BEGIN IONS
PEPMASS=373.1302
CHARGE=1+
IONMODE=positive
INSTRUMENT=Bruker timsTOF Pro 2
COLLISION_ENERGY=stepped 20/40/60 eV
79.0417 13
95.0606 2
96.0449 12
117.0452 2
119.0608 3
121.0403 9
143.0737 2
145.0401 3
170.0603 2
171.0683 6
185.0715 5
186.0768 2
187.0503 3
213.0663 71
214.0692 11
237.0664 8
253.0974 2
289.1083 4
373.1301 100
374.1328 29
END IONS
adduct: [M+H]+
formula: C21H16N4O3
smiles: Cc1onc(-c2ccncc2)c1C(=O)Nc1ccc(Oc2ccncc2)cc1
name: 5-methyl-3-(pyridin-4-yl)-N-[4-(pyridin-4-yloxy)phenyl]-1,2-oxazole-4-carboxamide
